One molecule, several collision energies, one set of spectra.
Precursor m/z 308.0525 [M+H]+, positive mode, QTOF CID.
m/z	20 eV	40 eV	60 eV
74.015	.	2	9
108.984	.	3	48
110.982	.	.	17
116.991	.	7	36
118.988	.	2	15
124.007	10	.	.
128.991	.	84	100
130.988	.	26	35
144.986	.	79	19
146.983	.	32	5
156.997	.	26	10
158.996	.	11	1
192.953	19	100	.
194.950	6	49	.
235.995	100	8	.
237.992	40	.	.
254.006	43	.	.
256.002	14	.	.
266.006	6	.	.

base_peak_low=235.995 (C8H8ClFNO2S+); base_peak_high=128.991 (C6H3ClF+)
FORMULA	C12H15ClFNO3S
SMILES	c1ccc(Cl)c(S(=O)(=O)N2CCOCCC2C)c1F
